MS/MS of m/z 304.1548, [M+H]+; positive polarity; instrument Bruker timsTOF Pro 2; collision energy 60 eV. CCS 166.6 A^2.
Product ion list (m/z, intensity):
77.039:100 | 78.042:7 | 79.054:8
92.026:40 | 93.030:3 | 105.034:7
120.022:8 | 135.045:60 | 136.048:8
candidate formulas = C17H21NO4 (+1.5 ppm), C15H26FNS2 (-5.1 ppm), C10H18FN7O3 (+6.6 ppm); 23 CHNOPSFCl formulas within 10 ppm
formula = C17H21NO4
smiles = C12CCCCC1N(C(=O)c1ccccc1OC)C(C(=O)O)C2
